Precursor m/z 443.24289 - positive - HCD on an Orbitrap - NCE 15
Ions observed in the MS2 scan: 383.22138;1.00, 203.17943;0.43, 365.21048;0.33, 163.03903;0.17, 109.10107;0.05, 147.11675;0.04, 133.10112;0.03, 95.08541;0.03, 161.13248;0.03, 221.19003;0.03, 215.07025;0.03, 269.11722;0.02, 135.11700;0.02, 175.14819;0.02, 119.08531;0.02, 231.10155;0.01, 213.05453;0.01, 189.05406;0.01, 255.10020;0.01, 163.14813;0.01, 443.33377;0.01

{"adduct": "[M+H]+", "neutral_mass": "442.2355", "precursor_ion": "C26H35O6+", "fragments": "383.22138 C24H31O4+, 365.21048 C24H29O3+, 203.17943 C15H23+", "neutral_losses": "C2H4O2 (acetic acid) to 383.22138", "formula": "C26H34O6", "rdbe": "10", "class": "Coumarins and derivatives", "np_class": "Shikimates and Phenylpropanoids; Coumarins", "groups": "ester, alcohol, benzene ring", "smiles": "CC(=O)OC1CCC2(C)C(COc3ccc4ccc(=O)oc4c3)C(C)(O)CCC2C1(C)C", "name": "3-O-Acetylepisamarcandin"}
